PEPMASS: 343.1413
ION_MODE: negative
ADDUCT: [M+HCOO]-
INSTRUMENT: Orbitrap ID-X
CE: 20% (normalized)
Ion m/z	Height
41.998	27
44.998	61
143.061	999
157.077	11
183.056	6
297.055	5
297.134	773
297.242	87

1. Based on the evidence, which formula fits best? C16H18N4O2
2. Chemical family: Organic acids and derivatives > Carboxylic acids and derivatives > Amino acids, peptides, and analogues
3. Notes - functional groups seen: amide, urea, benzene ring, pyridine, pyrrolidine
4. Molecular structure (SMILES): c12ccc(NC(=O)NCC(=O)N3CCCC3)cc1ccnc2
